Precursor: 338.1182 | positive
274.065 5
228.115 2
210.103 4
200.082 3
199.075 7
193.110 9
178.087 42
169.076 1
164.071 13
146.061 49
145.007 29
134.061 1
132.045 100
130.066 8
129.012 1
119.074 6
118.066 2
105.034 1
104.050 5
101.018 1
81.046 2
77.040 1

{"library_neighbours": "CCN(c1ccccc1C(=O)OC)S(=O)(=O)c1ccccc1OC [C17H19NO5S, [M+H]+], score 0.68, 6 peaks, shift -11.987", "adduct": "[M+H]+", "formula": "C15H19N3O4S", "fragments": "193.110 C11H15NO2+; 178.087 C10H12NO2+; 164.071 C9H10NO2+; 146.061 C9H8NO+; 145.007 C4H5N2O2S+; 132.045 C8H6NO+; 130.066 C9H8N+; 119.074 C8H9N+", "groups": "ester, aniline nitrogen, sulfonamide, benzene ring, imidazole", "smiles": "C(C)N(c1ccccc1C(=O)OCC)S(=O)(=O)c1cn(C)cn1", "instrument": "Bruker timsTOF Pro 2", "collision_energy": "40 eV", "ccs": "175.2"}
